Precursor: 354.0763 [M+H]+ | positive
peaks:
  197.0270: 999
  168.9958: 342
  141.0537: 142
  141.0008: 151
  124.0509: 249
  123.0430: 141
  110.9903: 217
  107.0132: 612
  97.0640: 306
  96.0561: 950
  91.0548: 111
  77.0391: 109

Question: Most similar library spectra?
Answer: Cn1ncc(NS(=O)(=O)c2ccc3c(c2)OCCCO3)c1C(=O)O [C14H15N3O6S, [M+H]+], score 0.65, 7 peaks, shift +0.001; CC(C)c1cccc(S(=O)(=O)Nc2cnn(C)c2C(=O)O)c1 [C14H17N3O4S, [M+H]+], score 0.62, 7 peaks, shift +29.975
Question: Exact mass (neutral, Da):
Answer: 353.0682
Question: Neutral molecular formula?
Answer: C14H15N3O6S
Question: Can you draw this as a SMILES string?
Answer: c1(C(=O)O)c(NS(=O)(=O)c2cccc3c2OCCCO3)cnn1C
Question: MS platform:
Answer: Bruker timsTOF Pro 2
Question: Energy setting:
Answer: 40 eV
Question: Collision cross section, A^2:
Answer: 178.8
